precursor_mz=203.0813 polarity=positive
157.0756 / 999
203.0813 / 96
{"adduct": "[M+H]+", "neutral_mass": "202.0742", "formula": "C11H10N2O2", "fragments": "157.0756 C10H9N2+", "groups": "carboxylic acid; benzene ring; pyrazole", "smiles": "O=C(O)Cc1ccn(-c2ccccc2)n1", "instrument": "Orbitrap ID-X", "collision_energy": "NCE 20%"}
